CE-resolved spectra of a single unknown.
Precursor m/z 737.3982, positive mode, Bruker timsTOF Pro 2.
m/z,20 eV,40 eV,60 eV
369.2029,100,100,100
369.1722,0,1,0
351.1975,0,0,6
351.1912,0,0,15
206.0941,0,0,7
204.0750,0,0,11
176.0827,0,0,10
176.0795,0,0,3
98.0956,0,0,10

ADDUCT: [2M+H]+
FORMULA: C19H24N6O2
SMILES: Cc1nc2cc(=O)[nH]n2c(C)c1CC(=O)N1CCC(Cn2cccn2)CC1
NAME: 5,7-dimethyl-6-(2-oxo-2-{4-[(1H-pyrazol-1-yl)methyl]piperidin-1-yl}ethyl)-1H,2H-pyrazolo[1,5-a]pyrimidin-2-one
